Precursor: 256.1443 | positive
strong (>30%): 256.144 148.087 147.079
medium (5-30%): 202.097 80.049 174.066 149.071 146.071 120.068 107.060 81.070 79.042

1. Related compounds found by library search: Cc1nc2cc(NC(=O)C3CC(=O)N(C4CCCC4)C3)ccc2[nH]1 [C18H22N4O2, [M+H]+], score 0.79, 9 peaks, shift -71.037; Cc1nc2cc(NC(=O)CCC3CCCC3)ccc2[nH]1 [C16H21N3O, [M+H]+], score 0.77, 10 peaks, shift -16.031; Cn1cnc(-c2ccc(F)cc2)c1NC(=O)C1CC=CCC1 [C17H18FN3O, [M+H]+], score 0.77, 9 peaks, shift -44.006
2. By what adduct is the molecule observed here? [M+H]+
3. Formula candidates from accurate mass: C15H17N3O (-0.5 ppm), C7H21N5O3S (+2.0 ppm), C10H17F4N3 (+4.6 ppm); 4 CHNOPSFCl formulas within 5 ppm
4. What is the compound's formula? C15H17N3O
5. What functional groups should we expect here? amide, benzene ring, imidazole
6. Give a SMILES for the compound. Cc1nc2ccc(NC(=O)C3CC4CC4C3)cc2[nH]1
7. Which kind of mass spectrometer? Orbitrap ID-X, MSn scans merged into one pseudo-MS2
8. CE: stepped or merged NCE 20/40/60
